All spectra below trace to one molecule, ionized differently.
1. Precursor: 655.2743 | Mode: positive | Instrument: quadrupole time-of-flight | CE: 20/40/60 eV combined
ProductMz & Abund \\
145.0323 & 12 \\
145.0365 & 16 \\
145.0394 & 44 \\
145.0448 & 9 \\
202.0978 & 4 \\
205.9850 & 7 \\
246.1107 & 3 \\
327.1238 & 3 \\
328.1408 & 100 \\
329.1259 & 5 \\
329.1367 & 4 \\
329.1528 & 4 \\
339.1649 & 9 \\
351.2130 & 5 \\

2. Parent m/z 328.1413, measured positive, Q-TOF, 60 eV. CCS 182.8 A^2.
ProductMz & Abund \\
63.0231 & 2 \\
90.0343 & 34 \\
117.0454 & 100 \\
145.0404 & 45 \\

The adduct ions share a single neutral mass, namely 327.1335 from 655.2743 as [2M+H]+; 327.1340 from 328.1413 as [M+H]+.
formula: C16H17N5O3
fragments: from the [M+H]+ precursor, 145.0404 C8H5N2O+, 117.0454 C7H5N2+
smiles: Cc1noc(C2CN(C(=O)c3cc4cccnc4[nH]3)CC(C)O2)n1
